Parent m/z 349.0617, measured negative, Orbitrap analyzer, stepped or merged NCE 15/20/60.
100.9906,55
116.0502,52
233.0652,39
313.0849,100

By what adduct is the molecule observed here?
[M+Cl]-
What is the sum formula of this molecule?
C16H15ClN4O
What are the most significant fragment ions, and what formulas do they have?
313.0849 C16H14ClN4O-; 116.0502 C8H6N-; 100.9906 C3H2ClN2-
What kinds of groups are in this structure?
amide; benzene ring; indole; pyrazole; aryl chloride
Enter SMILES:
O=C(c1cc2ccccc2[nH]1)N1CC(Cn2cc(Cl)cn2)C1
